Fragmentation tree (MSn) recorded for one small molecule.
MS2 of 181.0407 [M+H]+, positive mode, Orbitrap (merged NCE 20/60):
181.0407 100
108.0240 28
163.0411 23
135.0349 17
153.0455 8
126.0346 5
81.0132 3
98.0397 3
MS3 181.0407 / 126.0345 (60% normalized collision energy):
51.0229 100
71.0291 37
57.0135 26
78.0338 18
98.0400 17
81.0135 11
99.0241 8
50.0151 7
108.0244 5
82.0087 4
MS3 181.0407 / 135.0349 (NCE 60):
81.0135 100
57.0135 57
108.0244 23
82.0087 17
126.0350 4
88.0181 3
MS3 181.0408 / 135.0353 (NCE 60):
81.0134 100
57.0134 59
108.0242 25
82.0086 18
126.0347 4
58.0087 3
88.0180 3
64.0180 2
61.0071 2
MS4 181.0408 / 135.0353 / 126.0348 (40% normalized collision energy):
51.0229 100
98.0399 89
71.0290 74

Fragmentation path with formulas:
C8H6FN2O2+, minus C2HNO gives C6H5FNO+
C8H6FN2O2+, minus CH2O2 gives C7H4FN2+
C8H6FN2O2+, minus CH2O2 gives C7H4FN2+
What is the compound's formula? C8H5FN2O2
Resolved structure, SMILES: O=C(O)c1cc(F)cc2[nH]cnc12
